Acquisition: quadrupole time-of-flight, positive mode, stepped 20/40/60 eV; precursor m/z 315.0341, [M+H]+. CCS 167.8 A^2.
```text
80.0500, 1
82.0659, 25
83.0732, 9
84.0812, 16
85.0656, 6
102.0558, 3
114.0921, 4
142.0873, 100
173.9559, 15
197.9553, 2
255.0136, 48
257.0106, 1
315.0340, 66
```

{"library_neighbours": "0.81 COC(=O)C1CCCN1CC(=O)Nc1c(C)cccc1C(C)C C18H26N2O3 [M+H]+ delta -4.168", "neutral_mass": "314.0266", "formula": "C12H15BrN2O3", "precursor_ion": "C12H16BrN2O3+", "smiles": "COC(=O)CN1CCC(Oc2cncc(Br)c2)C1"}
